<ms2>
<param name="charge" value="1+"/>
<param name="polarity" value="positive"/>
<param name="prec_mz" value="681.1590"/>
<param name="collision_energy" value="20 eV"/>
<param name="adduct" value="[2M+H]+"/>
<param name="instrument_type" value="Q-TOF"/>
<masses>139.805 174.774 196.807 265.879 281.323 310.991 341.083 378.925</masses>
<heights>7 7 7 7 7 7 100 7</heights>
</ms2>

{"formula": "C14H17ClN4O2S"}
